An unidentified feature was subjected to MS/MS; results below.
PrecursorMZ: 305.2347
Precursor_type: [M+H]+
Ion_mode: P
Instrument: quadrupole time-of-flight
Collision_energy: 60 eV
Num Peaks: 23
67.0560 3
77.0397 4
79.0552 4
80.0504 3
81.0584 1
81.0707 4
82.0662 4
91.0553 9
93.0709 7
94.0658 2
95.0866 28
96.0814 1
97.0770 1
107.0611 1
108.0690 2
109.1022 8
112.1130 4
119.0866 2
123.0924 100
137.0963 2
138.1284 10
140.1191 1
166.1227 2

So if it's [M+H]+, the molecule itself is 305.2347 - 1.0073 = 304.2274 Da.
Candidates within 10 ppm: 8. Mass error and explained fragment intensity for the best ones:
C14H29FN4O2 -0.1 ppm, 31%
C15H33N2O2P -1.8 ppm, 32%
C17H28N4O +3.7 ppm, 96%
C14H32N4OS -7.4 ppm, 31%
C10H25FN10 +8.7 ppm, 90%
Formula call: C17H28N4O | +3.7 ppm | RDBE 6
Given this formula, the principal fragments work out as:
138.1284 C9H16N+, loss of C8H13N3O
123.0924 C7H11N2+, loss of C10H18N2O
109.1022 C8H13+, loss of C9H16N4O
95.0866 C7H11+, loss of C10H18N4O
93.0709 C7H9+, loss of C10H20N4O
91.0553 C7H7+, loss of C10H22N4O
79.0552 C6H7+, loss of C11H22N4O
Annotated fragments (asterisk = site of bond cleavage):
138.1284 *C1CNCC12CCCCC2
123.0924 *CCc1cc(C)n(C)n1
95.0866 *CC1(*)CCCCC1
93.0709 *CC1(*)CCCCC1
What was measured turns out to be C(=O)(NCCc1cc(C)n(C)n1)C1CNCC12CCCCC2, i.e. C17H28N4O.
